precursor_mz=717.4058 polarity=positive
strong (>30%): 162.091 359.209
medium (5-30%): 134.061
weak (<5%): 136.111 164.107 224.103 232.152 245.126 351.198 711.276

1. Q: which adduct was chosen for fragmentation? [2M+H]+
2. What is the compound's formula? C19H26N4O3
3. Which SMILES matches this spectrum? CCn1cc(OC2COCC2NC(=O)c2ccn(C)c2C2CCC2)cn1
4. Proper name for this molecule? 2-cyclobutyl-N-[(3S,4S)-4-[(1-ethyl-1H-pyrazol-4-yl)oxy]oxolan-3-yl]-1-methyl-1H-pyrrole-3-carboxamide
5. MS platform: Bruker timsTOF Pro 2
6. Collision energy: 20/40/60 eV combined
7. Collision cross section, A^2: 264.8
